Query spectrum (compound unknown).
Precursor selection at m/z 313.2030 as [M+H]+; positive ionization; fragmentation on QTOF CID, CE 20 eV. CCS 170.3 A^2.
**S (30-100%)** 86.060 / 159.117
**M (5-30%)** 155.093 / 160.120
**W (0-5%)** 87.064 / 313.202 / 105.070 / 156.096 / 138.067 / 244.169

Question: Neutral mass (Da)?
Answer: 312.1950
Question: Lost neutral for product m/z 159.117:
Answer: C6H10N4O
Question: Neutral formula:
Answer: C18H24N4O
Question: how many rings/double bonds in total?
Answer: 9
Question: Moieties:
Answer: amide, benzene ring
Question: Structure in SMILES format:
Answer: Cc1cccc(C2(NC(=O)CCCn3cncn3)CCCC2)c1
Question: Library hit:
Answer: N-[1-(3-methylphenyl)cyclopentyl]-4-(1H-1,2,4-triazol-1-yl)butanamide
